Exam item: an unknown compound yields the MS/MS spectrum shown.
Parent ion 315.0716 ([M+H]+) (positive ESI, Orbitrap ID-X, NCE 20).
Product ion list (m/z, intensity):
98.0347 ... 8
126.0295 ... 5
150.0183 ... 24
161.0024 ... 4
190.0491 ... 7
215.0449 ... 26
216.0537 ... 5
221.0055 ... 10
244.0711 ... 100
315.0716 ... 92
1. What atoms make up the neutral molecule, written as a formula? C14H10N4O5
2. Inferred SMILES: O=C1CN(N=Cc2ccc(-c3ccc([N+](=O)[O-])cc3)o2)C(=O)N1
3. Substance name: dantrolene
